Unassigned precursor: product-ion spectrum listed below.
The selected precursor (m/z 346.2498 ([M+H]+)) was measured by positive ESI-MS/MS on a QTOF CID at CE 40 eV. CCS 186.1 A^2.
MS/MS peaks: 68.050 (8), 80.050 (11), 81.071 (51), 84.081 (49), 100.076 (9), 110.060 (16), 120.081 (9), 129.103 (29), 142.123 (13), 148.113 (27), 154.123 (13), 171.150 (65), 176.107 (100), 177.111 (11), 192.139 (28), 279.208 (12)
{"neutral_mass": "345.2416", "precursor_ion": "C20H32N3O2+", "fragments": "176.107 C11H14NO+; 171.150 C9H19N2O+; 81.071 C6H9+", "formula": "C20H31N3O2", "rdbe": "7", "groups": "amide; tertiary amine; morpholine; pyrrolidine", "smiles": "CC1CN(C(=O)C2CCC(n3cccc3)CC2)CC1N1CCOCC1"}
